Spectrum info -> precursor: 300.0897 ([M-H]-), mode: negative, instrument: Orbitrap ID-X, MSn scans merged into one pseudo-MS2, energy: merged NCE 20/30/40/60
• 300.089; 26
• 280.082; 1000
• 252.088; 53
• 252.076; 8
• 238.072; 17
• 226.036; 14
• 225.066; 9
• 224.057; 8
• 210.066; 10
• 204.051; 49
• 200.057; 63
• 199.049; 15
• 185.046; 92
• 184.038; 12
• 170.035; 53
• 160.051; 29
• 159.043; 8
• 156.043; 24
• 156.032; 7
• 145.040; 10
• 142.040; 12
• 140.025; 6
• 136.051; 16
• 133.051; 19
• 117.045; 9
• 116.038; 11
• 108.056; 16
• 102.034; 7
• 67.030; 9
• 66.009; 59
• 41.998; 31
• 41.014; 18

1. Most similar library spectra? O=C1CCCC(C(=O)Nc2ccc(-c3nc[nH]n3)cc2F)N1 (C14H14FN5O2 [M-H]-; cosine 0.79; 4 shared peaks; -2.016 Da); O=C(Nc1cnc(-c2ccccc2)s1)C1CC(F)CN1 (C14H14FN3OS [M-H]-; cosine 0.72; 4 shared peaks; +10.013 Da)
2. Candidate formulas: C14H12FN5O2 (-1.7 ppm), C15H16N3O2P (-3.4 ppm), C8H18Cl2FN7 (-5.0 ppm); 21 CHNOPSFCl formulas within 5 ppm
3. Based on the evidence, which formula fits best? C14H12FN5O2
4. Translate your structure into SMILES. Cc1nc2nc(NC(=O)c3ccccc3F)[nH]n2c(=O)c1C
